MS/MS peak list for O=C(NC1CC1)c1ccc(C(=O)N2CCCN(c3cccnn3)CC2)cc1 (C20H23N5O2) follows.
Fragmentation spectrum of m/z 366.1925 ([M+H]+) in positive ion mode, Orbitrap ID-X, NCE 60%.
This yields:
<peaks>
(56.049,12)
(104.025,50)
(105.033,50)
(105.070,7)
(108.055,7)
(115.054,26)
(117.057,10)
(122.071,9)
(132.020,26)
(132.081,14)
(133.065,21)
(136.087,19)
(143.049,7)
(145.052,13)
(160.076,100)
(188.071,70)
</peaks>
